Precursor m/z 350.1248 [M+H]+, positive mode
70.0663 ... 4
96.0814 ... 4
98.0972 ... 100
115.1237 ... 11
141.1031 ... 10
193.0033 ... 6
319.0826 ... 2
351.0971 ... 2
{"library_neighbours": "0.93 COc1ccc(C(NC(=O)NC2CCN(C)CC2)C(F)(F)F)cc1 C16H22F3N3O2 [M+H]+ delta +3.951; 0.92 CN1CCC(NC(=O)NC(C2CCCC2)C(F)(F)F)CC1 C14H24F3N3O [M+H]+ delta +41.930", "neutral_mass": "349.1169", "candidate_formulas": "C9H25FN5O2PS2 (+1.1 ppm), C15H19ClF3N3O (+1.9 ppm), C12H19F4NO6 (+7.7 ppm); 77 CHNOPSFCl formulas within 10 ppm", "formula": "C15H19ClF3N3O", "precursor_ion": "C15H20ClF3N3O+", "fragments": "193.0033 C8H5ClF3+; 141.1031 C7H13N2O+; 115.1237 C6H15N2+; 98.0972 C6H12N+; 96.0814 C6H10N+; 70.0663 C4H8N+", "smiles": "CN1CCC(NC(=O)NC(c2ccc(Cl)cc2)C(F)(F)F)CC1", "instrument": "Bruker timsTOF Pro 2", "collision_energy": "40 eV", "ccs": "179.9"}
